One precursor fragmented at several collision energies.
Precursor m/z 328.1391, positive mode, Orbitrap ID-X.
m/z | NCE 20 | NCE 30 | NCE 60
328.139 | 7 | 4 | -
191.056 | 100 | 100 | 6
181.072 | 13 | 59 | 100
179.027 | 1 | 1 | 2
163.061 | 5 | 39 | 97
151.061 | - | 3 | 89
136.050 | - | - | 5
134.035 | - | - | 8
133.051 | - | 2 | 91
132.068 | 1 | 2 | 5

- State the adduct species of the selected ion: [M+H]+
- Write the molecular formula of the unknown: C16H17N5O3
- Please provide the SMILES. c12cnn(C)c1ncn(CC(=O)Nc1ccccc1OCC)c2=O
